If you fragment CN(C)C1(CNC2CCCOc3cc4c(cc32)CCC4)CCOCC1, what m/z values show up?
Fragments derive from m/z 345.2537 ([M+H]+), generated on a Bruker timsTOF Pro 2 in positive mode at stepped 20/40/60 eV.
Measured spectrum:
#m/z  Abundance  Ion
345.2539  100  C21H33N2O2+
187.1127  1000  C13H15O+
172.0891  24  C12H12O+
159.1501  45  C8H19N2O+
159.1177  66  C12H15+
159.0811  132  C11H11O+
147.0809  30  C10H11O+
145.0651  32  C10H9O+
142.1233  48  C8H16NO+
131.0861  217  C10H11+
117.0702  43  C9H9+
91.0544  32  C7H7+
Collision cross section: 183.7
